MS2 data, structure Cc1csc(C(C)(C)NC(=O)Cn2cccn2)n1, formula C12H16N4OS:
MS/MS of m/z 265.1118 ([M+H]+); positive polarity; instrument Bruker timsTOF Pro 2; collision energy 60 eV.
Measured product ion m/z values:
strong (>30%): m/z 73.012,100.022,140.054
medium (5-30%): m/z 68.050,70.996,72.004,81.045,112.022,113.030,124.022,125.029
weak (<5%): m/z 106.066
